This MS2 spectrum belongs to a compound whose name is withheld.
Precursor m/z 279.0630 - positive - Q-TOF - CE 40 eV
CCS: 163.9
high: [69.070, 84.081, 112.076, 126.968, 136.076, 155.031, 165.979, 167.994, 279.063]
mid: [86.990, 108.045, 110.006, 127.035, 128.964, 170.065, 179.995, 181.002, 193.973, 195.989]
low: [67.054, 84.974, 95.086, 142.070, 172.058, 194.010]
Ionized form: [M+H]+
Formula: C13H14N2OS2
Ring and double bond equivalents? 8
Proposed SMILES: O=C(c1cnc(-c2cccs2)s1)N1CCCCC1
